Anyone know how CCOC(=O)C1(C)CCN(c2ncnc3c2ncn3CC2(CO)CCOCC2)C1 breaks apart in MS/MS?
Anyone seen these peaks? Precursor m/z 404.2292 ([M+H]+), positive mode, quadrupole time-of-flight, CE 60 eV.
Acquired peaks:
| m/z | rel. int. | ion |
|---|---|---|
| 119.0358 | 2 | C5H3N4+ |
| 136.0627 | 4 | C5H6N5+ |
| 148.0631 | 4 | C6H6N5+ |
| 160.0651 | 3 |  |
| 173.0796 | 2 |  |
| 185.0832 | 6 | C10H9N4+ |
| 187.0863 | 4 |  |
| 200.0940 | 2 | C10H10N5+ |
| 202.1093 | 100 | C10H12N5+ |
| 248.1150 | 30 | C11H14N5O2+ |
| 276.1463 | 7 | C13H18N5O2+ |
| 330.1930 | 4 | C17H24N5O2+ |
Ion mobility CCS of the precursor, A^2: 202.3
